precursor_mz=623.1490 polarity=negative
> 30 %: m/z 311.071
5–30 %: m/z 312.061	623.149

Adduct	[2M-H]-
Formula	C13H16N2O5S
Instrument	Bruker timsTOF Pro 2
Collision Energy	20 eV
Ccs	223.3
